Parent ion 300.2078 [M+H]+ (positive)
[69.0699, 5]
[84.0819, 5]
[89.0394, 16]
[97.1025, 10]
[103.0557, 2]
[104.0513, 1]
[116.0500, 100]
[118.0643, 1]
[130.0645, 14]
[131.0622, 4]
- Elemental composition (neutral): C18H25N3O
- Main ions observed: 130.0645 C9H8N+; 116.0500 C8H6N+; 89.0394 C7H5+
- Substructure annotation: amide; tertiary amine; nitrile; benzene ring
- Connectivity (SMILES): CC1CCCC(N(C)CC(=O)NCc2ccc(C#N)cc2)C1
- MS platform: Bruker timsTOF Pro 2
- Which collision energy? 60 eV
- Collision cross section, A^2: 183.7
